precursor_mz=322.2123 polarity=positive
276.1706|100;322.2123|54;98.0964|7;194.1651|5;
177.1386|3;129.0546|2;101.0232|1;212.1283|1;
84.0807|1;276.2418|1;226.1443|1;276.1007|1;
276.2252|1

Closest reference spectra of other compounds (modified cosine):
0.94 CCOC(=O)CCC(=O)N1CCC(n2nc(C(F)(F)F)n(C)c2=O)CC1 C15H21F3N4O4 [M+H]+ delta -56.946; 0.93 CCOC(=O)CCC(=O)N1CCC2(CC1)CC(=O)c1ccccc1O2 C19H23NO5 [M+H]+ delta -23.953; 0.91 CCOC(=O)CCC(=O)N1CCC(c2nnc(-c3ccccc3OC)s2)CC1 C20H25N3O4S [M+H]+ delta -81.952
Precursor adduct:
[M+H]+
What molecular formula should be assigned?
C17H27N3O3
Can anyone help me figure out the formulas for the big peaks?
276.1706 C15H22N3O2+, 194.1651 C11H20N3+, 177.1386 C11H17N2+, 98.0964 C6H12N+
What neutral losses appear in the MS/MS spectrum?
C2H6O (ethanol) to 276.1706
Count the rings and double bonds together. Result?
6
Best-matching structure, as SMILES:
CCOC(=O)CCC(=O)N1CCC(Cn2nc(C)cc2C)CC1
MS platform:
Orbitrap ID-X
Which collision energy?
NCE 20%
